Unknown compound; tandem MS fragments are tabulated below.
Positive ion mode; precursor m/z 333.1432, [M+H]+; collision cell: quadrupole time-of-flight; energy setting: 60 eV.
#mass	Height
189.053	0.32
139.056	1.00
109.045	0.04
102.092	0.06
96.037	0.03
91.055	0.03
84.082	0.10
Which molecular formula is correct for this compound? C15H19F3N2O3. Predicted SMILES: COc1ccc(C(NC(=O)N2CCCC2CO)C(F)(F)F)cc1.
